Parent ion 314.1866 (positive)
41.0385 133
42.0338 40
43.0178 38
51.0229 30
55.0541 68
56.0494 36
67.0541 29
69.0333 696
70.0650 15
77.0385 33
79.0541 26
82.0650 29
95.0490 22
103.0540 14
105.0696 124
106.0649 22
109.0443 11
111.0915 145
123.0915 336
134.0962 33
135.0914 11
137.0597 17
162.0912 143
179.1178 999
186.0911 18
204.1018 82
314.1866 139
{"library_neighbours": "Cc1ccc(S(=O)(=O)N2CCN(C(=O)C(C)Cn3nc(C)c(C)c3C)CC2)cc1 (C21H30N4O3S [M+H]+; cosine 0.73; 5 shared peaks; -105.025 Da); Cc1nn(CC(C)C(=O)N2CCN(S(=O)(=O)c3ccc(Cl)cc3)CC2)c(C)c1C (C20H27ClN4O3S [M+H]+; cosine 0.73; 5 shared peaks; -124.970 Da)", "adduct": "[M+H]+", "neutral_mass": "313.1790", "formula": "C18H23N3O2", "smiles": "CC(=O)c1ccc(NC(=O)C(C)Cn2nc(C)c(C)c2C)cc1", "instrument": "Orbitrap ID-X, MSn scans merged into one pseudo-MS2", "collision_energy": "stepped or merged NCE 20/30/40/60"}
